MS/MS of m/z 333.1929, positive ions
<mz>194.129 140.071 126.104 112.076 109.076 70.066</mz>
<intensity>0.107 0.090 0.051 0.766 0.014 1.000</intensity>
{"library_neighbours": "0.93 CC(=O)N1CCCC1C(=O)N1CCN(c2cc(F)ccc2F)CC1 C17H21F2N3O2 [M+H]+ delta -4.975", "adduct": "[M+H]+", "formula": "C17H24N4O3", "diagnostic_ions": "70.066 = pyrrolinium (proline/pyrrolidine immonium)", "rdbe": "8", "smiles": "CC(=O)N1CCCC1C(=O)N1CCC(c2noc(C3CC3)n2)CC1", "instrument": "Bruker timsTOF Pro 2", "collision_energy": "40 eV", "ccs": "175.7"}
